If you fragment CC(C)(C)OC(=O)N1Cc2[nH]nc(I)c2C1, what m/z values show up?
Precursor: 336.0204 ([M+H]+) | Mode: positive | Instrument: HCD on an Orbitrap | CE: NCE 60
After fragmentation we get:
42.034 11
53.026 5
53.039 3
55.042 3
79.029 25
80.037 10
81.033 12
81.045 32
82.052 15
108.056 12
109.063 11
135.092 6
179.931 4
206.941 100
207.950 4
224.952 15
235.968 61
279.959 7
